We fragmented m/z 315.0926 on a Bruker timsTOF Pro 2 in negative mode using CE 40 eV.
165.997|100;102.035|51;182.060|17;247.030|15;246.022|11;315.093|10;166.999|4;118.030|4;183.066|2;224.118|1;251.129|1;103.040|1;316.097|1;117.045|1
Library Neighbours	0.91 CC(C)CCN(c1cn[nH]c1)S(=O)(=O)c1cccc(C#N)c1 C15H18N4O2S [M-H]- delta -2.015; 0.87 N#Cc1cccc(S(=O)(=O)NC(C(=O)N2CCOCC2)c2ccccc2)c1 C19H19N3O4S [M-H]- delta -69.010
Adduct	[M-H]-
Formula	C15H16N4O2S
Fragments	247.030 C10H7N4O2S-; 165.997 C7H4NO2S-; 102.035 C7H4N-
Smiles	N#Cc1cccc(S(=O)(=O)N(c2cn[nH]c2)C2CCCC2)c1
Name	3-cyano-N-cyclopentyl-N-(1H-pyrazol-4-yl)benzene-1-sulfonamide
